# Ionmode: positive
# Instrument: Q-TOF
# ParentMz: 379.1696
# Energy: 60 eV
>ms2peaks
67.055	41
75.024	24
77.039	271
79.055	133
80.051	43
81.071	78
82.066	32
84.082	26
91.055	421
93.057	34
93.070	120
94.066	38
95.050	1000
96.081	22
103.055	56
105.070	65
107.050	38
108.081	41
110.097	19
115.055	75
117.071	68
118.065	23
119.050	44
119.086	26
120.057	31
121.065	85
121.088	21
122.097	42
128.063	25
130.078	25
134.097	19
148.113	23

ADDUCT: [M+H]+
FORMULA: C19H26N2O4S
SMILES: Cc1ccc(C2CCCCCN2CCOc2ccc(S(N)(=O)=O)cc2)o1
NAME: 4-{2-[2-(5-methylfuran-2-yl)azepan-1-yl]ethoxy}benzene-1-sulfonamide
